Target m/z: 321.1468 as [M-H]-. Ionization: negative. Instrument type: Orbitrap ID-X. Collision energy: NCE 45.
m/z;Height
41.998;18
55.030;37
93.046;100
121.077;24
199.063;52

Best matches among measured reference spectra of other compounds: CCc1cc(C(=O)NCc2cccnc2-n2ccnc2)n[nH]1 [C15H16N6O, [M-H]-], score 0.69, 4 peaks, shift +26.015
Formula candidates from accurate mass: C13H23FN2O6 (+0.2 ppm), C17H18N6O (-0.4 ppm), C12H18F4N6 (+3.6 ppm); 20 CHNOPSFCl formulas within 5 ppm
Best-fit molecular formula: C17H18N6O
MS2 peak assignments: 199.063 C10H7N4O-; 121.077 C7H9N2-; 41.998 CNO-
Give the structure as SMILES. CC(C)c1ncncc1C(=O)Nc1cccc(-c2nncn2C)c1
